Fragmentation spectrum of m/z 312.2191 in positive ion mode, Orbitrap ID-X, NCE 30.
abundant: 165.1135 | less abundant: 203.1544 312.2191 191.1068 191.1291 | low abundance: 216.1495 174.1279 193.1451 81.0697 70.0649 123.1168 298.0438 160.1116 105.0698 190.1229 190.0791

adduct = [M+H]+
candidate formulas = C15H26FN5O (-1.0 ppm), C18H25N5 (+2.7 ppm), C12H27F2N5O2 (-4.7 ppm); 6 CHNOPSFCl formulas within 5 ppm
formula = C18H25N5
rdbe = 9
smiles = CCNc1ccnc(N2CCN(CCc3ccccc3)CC2)n1
name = N-ethyl-2-[4-(2-phenylethyl)piperazin-1-yl]pyrimidin-4-amine
